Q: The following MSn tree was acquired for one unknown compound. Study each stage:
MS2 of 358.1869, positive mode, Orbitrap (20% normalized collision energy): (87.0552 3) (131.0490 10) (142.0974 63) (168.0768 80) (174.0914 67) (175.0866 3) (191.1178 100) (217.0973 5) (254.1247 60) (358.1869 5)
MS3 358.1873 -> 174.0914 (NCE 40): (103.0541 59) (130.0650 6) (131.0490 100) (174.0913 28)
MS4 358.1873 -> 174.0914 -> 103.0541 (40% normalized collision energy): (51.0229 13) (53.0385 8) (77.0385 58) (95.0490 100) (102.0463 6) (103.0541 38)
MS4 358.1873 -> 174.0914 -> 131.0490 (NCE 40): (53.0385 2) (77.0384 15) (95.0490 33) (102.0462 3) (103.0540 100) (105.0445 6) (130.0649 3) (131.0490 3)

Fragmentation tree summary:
C18H24N5O3+ -(C7H12N4O2)-> C11H12NO+ -(C3H5NO)-> C8H7+
C18H24N5O3+ -(C7H12N4O2)-> C11H12NO+ -(C2H5N)-> C9H7O+
Q: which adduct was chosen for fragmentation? [M+H]+
Formula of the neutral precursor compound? C18H23N5O3
Output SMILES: COCCn1ccc(NC(=O)N2CCNC(=O)CC2c2ccccc2)n1
